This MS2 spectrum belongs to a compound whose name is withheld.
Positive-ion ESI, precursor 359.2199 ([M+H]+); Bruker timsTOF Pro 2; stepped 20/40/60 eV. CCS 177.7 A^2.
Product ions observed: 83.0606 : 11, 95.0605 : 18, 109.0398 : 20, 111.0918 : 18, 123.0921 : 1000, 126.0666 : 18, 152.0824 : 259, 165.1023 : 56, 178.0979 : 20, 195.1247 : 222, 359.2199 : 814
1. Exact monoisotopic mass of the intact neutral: 358.2117
2. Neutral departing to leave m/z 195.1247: C9H12N2O
3. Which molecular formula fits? C18H26N6O2
4. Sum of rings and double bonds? 9
5. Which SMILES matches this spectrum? COc1ccnc(N2CCN(C(=O)CCc3c(C)nn(C)c3C)CC2)n1
